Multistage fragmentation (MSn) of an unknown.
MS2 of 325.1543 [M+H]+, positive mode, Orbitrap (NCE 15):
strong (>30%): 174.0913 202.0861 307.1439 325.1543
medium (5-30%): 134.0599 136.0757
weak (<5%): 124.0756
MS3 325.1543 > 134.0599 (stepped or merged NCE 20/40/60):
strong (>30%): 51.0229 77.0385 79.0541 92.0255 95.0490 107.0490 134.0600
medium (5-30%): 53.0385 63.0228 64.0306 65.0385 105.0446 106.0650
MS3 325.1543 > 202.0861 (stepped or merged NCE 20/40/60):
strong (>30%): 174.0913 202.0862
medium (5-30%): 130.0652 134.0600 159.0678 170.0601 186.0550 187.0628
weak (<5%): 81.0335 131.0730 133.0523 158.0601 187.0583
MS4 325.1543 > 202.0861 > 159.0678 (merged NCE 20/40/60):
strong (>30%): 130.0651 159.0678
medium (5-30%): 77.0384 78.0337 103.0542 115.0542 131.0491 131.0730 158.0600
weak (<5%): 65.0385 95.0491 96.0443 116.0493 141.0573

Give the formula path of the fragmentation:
C19H21N2O3+ -(C11H13NO2)-> C8H8NO+
C19H21N2O3+ -(C7H9NO)-> C12H12NO2+ -(C2H3O)-> C10H9NO+
Give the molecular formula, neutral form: C19H20N2O3
Enter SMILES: C1(=O)C=CC(Nc2ccccc2OC)C1Nc1ccccc1OC
State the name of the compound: 4,5-bis(2-methoxyanilino)-2-cyclopenten-1-one
